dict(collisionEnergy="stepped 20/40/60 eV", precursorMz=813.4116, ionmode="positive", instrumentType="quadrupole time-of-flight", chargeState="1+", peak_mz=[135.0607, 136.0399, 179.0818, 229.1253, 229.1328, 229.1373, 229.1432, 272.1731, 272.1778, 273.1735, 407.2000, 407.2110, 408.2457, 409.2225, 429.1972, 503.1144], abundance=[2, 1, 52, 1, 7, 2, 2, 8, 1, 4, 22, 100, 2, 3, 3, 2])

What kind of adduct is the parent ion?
[2M+H]+
Determine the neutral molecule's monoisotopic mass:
406.2005
Identify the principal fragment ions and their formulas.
273.1735 C15H21N4O+, 229.1328 C14H17N2O+, 179.0818 C9H11N2O2+
Predicted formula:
C23H26N4O3
Degree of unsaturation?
13
Compound:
5-[3-(1-benzyl-3,5-dimethyl-1H-pyrazol-4-yl)morpholine-4-carbonyl]-2-methyl-1,4-dihydropyridin-4-one
Resolved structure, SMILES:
c1(C)c(C2COCCN2C(=O)c2c[nH]c(C)cc2=O)c(C)nn1Cc1ccccc1
